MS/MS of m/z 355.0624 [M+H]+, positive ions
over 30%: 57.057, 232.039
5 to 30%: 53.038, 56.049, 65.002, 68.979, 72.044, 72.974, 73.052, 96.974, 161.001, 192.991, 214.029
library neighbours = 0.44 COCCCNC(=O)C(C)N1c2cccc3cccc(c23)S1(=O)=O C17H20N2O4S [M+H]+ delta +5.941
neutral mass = 354.0553
formula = C14H15ClN4O3S
fragments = 214.029 C7H8N3O3S+, 57.057 C3H7N+, 56.049 C3H6N+
rdbe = 9
smiles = n1c(C(=O)Nc2cc(Cl)ccc2C)cc2n1CCN(C)S2(=O)=O
instrument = Orbitrap ID-X
collision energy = NCE 60
